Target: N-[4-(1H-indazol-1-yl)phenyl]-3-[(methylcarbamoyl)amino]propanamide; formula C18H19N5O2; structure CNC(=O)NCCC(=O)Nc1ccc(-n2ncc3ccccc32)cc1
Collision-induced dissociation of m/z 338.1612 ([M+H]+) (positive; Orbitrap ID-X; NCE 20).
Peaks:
intense (over 30%): 129.0658 [C5H9N2O2+],210.1026 [C13H12N3+],281.1398 [C16H17N4O+],307.1190 [C17H15N4O2+] | faint (up to 5%): 87.0553 [C3H7N2O+],234.1027 [C15H12N3+],252.1130 [C15H14N3O+]
